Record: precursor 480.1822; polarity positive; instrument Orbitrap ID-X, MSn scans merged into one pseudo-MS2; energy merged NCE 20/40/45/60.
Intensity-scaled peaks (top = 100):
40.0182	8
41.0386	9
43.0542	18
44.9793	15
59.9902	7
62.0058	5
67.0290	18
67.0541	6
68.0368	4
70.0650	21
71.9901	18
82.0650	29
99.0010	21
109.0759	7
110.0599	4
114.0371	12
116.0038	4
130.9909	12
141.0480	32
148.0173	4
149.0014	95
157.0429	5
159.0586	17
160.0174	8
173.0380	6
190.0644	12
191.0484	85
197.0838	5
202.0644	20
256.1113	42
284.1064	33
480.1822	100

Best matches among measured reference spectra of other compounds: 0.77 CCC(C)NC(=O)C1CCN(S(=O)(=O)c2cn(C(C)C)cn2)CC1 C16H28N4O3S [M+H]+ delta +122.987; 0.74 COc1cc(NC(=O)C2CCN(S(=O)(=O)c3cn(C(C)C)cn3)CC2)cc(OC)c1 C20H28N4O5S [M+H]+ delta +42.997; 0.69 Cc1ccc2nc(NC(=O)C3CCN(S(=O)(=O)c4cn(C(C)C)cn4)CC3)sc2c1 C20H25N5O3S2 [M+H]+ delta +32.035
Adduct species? [M+H]+
Candidate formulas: C22H30ClN5O3S (-1.8 ppm), C13H32ClFN9O3PS (-2.0 ppm), C19H30F5NO5S (-3.3 ppm), C22H28Cl2FN7 (-3.8 ppm), C22H29N3O7S (+4.8 ppm); 125 CHNOPSFCl formulas within 5 ppm
From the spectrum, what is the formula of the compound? C22H30ClN5O3S
Any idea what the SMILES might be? C1CN(c2cccc(Cl)c2)CCN1C(=O)C1CCN(S(=O)(=O)c2cn(C(C)C)cn2)CC1
Molecule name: 1-(3-CHLOROPHENYL)-4-(1-{[1-(PROPAN-2-YL)-1H-IMIDAZOL-4-YL]SULFONYL}PIPERIDINE-4-CARBONYL)PIPERAZINE
